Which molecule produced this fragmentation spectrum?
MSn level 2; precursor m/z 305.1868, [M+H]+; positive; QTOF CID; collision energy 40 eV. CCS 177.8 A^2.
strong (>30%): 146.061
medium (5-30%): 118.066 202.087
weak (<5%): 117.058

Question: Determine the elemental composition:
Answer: C17H24N2O3
Question: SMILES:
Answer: CCC(=O)N1CCc2cc(C(=O)NC(CC)COC)ccc21
